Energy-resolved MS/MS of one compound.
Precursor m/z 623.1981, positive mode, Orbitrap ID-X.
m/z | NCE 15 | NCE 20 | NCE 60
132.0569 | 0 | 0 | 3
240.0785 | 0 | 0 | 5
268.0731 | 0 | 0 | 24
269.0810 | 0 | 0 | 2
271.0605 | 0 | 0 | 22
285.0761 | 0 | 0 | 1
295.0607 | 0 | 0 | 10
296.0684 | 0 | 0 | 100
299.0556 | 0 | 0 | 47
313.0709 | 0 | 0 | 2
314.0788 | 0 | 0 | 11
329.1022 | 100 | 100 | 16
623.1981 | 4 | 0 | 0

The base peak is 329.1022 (C18H17O6+) when the collision energy is low and 296.0684 (C17H12O5+) when it is high.
Q: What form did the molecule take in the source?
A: [M+H]+
Q: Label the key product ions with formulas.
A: 329.1022 C18H17O6+; 314.0788 C17H14O6+; 296.0684 C17H12O5+; 295.0607 C17H11O5+; 268.0731 C16H12O4+
Q: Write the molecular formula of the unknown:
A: C29H34O15
Q: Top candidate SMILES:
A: COc1ccc(-c2coc3c(OC)c(OC)cc(OC4OC(CO)C(O)C(O)C4OC4OCC(O)C(O)C4O)c3c2=O)cc1
